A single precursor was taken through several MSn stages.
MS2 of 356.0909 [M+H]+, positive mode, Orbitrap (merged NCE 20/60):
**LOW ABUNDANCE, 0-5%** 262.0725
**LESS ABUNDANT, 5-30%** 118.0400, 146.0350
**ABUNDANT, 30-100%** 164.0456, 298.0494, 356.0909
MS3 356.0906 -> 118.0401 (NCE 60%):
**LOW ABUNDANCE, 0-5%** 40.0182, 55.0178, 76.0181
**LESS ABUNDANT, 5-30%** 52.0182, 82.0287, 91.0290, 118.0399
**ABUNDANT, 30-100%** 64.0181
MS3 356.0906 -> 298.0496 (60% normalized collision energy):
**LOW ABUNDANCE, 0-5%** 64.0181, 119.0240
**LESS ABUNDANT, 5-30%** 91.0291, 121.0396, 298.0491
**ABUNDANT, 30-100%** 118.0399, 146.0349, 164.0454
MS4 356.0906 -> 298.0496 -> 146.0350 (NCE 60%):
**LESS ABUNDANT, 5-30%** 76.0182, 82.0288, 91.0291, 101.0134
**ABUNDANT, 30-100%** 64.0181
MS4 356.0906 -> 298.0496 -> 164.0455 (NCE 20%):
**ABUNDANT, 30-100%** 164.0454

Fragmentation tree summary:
C17H15ClN5O2+ -(C3H6O)-> C14H9ClN5O+
{"formula": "C17H14ClN5O2", "name": "2-(4-chlorophenyl)-7-(3-hydroxypropyl)pyrido[3,4-e][1,2,4]triazolo[1,5-a]pyrimidin-6(7H)-one", "smiles": "O=c1c2cnc3nc(-c4ccc(Cl)cc4)nn3c2ccn1CCCO"}
